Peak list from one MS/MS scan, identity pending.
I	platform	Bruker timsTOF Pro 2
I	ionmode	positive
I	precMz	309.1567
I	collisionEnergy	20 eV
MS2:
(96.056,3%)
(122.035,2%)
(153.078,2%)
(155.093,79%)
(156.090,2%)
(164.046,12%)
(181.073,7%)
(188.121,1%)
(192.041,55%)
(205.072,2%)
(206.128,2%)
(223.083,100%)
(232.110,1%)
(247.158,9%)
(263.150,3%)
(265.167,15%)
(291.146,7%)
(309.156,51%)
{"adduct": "[M+H]+", "precursor_ion": "C14H21N4O4+", "formula": "C14H20N4O4", "smiles": "CNC(=O)Cn1cc(NC(=O)C(C(=O)O)C2CCCC2)cn1"}
